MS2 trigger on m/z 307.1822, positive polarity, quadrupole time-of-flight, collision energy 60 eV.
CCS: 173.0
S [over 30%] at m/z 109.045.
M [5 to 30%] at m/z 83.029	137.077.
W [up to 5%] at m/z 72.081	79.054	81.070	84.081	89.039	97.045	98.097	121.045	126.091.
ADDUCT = [M+H]+
FORMULA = C17H23FN2O2
GROUPS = amide; lactam; benzene ring; aryl fluoride
SMILES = CC(C)(C(=O)NC1CCC(=O)NC1(C)C)c1cccc(F)c1
